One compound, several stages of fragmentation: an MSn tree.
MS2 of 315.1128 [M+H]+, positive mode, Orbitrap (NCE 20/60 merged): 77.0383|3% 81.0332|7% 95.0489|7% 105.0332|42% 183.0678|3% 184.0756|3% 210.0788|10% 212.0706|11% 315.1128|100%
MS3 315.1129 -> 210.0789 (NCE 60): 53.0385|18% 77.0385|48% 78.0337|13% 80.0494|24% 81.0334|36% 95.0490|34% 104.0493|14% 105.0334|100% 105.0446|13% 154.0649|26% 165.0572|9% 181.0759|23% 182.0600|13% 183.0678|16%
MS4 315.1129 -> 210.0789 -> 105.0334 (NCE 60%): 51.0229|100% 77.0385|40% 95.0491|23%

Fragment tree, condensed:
C20H15N2O2+ -(C7H5O)-> C13H10N2O+ -(C6H5N2)-> C7H5O+
formula	C20H14N2O2
smiles	c1(C(=O)Nc2ccc3nc(-c4ccccc4)oc3c2)ccccc1
name	N-(2-phenyl-1,3-benzoxazol-6-yl)benzamide
